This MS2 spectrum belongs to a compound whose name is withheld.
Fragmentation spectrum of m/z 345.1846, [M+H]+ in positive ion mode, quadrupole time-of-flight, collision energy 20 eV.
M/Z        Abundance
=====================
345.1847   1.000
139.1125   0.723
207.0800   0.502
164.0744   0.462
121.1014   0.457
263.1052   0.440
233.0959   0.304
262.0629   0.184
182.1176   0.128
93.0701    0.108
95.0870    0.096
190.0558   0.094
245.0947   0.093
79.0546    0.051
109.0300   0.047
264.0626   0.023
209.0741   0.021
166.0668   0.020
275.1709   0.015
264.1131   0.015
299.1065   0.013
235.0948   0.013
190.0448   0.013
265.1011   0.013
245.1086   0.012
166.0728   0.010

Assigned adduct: [M+H]+. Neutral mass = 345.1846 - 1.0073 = 344.1773 Da.
Even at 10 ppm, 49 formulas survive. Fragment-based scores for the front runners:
C14H22F2N6O2 +0.3 ppm, 79%
C16H28N2O4S +1.0 ppm, 91%
C17H21FN6O +3.6 ppm, 84%
Note: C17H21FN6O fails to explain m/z 109.0300, but C16H28N2O4S accounts for it as C6H5O2+.
Given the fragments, C16H28N2O4S is the most plausible formula (+1.0 ppm; RDBE 4).
Diagnostic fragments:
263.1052 C10H19N2O4S+, loss of C6H10
207.0800 C7H15N2O3S+, loss of C9H14O
164.0744 C6H14NO2S+, loss of C10H15NO2
139.1125 C9H15O+, loss of C7H14N2O3S
121.1014 C9H13+, loss of C7H16N2O4S
Substructure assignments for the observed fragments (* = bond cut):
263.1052 *OCCC(*)NC(=O)N1CC(C)S(=O)(=O)C(C)C1
207.0800 *NC(=O)N1CC(C)S(=O)(=O)C(C)C1
164.0744 *N1CC(C)S(=O)(=O)C(C)C1
139.1125 *C1CCOC2(CCCC2)C1
Conclusion: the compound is CC1CN(C(=O)NC2CCOC3(CCCC3)C2)CC(C)S1(=O)=O, formula C16H28N2O4S.
Record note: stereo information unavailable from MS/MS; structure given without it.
